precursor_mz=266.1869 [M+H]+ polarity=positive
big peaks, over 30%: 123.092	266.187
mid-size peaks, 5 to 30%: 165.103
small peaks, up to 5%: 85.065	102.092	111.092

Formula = C14H23N3O2
Precursor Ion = C14H24N3O2+
Smiles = Cc1nn(C)c(C)c1CCC(=O)NCC1CCCO1
Instrument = Bruker timsTOF Pro 2
Collision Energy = stepped 20/40/60 eV
Ccs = 165.5
